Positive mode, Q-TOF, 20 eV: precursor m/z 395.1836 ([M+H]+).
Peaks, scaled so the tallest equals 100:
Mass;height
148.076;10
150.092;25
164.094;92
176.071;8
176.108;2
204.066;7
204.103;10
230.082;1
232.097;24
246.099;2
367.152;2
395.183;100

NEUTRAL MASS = 394.1753
PRECURSOR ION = C20H23N6O3+
FORMULA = C20H22N6O3
GROUPS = lactam; aniline nitrogen; benzene ring
NAME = 1-(2-ethoxyphenyl)-4-{3-[5-(ethylamino)pyrazin-2-yl]-1,2,4-oxadiazol-5-yl}pyrrolidin-2-one
SMILES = CCNc1cnc(-c2noc(C3CC(=O)N(c4ccccc4OCC)C3)n2)cn1
